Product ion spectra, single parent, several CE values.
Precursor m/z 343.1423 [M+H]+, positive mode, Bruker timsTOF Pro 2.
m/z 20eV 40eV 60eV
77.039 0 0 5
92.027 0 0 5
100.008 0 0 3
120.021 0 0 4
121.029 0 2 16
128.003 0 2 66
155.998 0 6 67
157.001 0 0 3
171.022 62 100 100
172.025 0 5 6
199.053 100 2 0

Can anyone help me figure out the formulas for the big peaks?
155.998 C7H5ClO2+, 128.003 C6H5ClO+, 121.029 C7H5O2+
Anyone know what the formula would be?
C16H23ClN2O4
Putative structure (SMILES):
CCOc1c(Cl)cc(CN2CCOC(C)C2C(N)=O)cc1OC
